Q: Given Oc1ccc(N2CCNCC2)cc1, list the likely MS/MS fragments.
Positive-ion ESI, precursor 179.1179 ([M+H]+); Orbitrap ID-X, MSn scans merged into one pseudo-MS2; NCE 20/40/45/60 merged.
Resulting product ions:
│ m/z │ Relative (%) │
│ 179.1180 │ 91 │
│ 136.0757 │ 100 │
│ 134.0600 │ 87 │
│ 108.0444 │ 52 │
│ 107.0491 │ 65 │
│ 106.0651 │ 67 │
│ 91.0542 │ 63 │
│ 81.0334 │ 42 │
